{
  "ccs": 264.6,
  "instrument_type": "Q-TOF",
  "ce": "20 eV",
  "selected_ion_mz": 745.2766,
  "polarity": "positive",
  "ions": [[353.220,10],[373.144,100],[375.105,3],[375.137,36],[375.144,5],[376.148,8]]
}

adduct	[2M+H]+
neutral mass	372.1353
formula	C19H21ClN4O2
smiles	O=C1NCCN(C(=O)Cc2n[nH]c3c2CCCC3)C1c1ccccc1Cl
